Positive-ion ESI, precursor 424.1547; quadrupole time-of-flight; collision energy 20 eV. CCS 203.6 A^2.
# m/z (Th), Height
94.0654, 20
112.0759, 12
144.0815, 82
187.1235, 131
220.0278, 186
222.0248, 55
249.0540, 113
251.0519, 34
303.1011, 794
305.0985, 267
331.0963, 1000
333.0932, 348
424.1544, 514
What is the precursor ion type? [M+H]+
Formula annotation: C22H22ClN5O2
Assigned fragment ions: 331.0963 C16H16ClN4O2+; 303.1011 C15H16ClN4O+; 220.0278 C10H7ClN3O+
How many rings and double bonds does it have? 14
Propose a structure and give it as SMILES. Cc1nn(-c2cccc(Cl)c2)nc1C(=O)N1CCC(C(=O)Nc2ccccc2)CC1
